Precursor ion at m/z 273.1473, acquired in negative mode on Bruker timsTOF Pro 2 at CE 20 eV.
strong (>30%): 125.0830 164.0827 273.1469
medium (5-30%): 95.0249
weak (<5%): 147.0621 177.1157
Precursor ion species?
[M-H]-
Possible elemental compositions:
C15H21F3O (+0.5 ppm), C13H18N6O (+1.3 ppm), C10H19FN6O2 (-2.8 ppm), C8H18F4N6 (+6.1 ppm), C7H20F2N6O3 (-7.0 ppm); 14 CHNOPSFCl formulas within 10 ppm
Proposed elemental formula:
C13H18N6O
Functional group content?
tertiary amine; pyrrolidine
Tentative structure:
N1(Cc2n[nH]c(CC)n2)CCCC1c1ccc(O)nn1
Library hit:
6-{1-[(5-ethyl-1H-1,2,4-triazol-3-yl)methyl]pyrrolidin-2-yl}pyridazin-3-ol
